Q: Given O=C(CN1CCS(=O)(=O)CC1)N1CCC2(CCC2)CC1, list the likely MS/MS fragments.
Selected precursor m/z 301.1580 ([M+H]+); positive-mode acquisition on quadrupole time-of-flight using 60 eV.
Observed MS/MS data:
148.043	100	C5H10NO2S+
82.066	16	C5H8N+
83.074	9	C5H9N+
120.012	8	C3H6NO2S+
104.017	6	C3H6NOS+
Collision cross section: 177.3
